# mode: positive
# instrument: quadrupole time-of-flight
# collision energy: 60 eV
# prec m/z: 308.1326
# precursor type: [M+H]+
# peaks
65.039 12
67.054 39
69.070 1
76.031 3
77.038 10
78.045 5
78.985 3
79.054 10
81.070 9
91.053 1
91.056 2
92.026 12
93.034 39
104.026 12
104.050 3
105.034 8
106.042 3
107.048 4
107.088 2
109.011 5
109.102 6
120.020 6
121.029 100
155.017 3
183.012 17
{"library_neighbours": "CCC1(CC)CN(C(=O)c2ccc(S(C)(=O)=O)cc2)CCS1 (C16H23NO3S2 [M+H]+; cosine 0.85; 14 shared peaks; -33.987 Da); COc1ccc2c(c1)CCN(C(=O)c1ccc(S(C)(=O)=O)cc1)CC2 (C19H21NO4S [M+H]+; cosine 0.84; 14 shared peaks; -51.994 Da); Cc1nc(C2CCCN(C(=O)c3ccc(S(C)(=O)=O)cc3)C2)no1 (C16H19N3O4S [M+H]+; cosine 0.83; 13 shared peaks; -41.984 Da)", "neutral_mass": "307.1242", "formula": "C16H21NO3S", "groups": "amide; sulfone; benzene ring", "smiles": "C(CNC(=O)c1ccc(S(C)(=O)=O)cc1)C1=CCCCC1"}
